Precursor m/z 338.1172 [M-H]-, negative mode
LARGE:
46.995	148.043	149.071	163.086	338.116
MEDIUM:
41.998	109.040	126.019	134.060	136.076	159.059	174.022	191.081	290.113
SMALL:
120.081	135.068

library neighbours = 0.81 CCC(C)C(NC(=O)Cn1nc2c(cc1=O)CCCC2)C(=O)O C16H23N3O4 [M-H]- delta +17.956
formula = C15H21N3O4S
rdbe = 7
smiles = CSCCC(NC(=O)Cn1nc2c(cc1=O)CCCC2)C(=O)O
instrument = Orbitrap ID-X
collision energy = NCE 30%
